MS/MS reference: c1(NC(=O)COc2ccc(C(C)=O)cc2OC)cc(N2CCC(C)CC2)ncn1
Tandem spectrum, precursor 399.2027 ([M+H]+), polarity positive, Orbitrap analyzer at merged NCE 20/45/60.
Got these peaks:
mzs: [399.2024, 192.1369, 233.1398, 219.1242, 193.1448, 205.1449, 234.1475, 176.1182, 191.0927, 98.0962, 149.0820, 177.1135, 178.0848, 191.1285, 177.0771]
intensities: [100, 22, 22, 17, 10, 9, 8, 7, 7, 7, 5, 5, 4, 4, 4]
assignment: ["C21H27N4O4+", "C10H16N4+", "C12H17N4O+", "C11H15N4O+", "C10H17N4+", "C11H17N4+", null, "C10H14N3+", "C9H11N4O+", "C6H12N+", "C7H9N4+", "C9H13N4+", "C8H10N4O+", "C10H15N4+", "C8H9N4O+"]
